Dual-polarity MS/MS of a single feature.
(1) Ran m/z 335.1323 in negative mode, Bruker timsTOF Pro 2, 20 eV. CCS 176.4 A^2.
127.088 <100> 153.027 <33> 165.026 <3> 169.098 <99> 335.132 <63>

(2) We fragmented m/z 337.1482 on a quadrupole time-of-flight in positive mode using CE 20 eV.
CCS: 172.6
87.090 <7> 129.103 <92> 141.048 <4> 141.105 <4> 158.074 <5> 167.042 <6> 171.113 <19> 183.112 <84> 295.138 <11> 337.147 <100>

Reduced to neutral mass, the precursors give 336.1396 from 335.1323 as [M-H]-; 336.1409 from 337.1482 as [M+H]+.
Question: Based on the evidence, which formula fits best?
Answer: C16H18F2N4O2
Question: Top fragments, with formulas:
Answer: from the [M+H]+ precursor, 295.138 C14H17F2N4O+; 183.112 C9H15N2O2+; 171.113 C8H15N2O2+; 129.103 C6H13N2O+; 87.090 C4H11N2+
Question: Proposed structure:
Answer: CC(=O)N1CCN(C(=O)CCNc2c(F)cc(C#N)cc2F)CC1
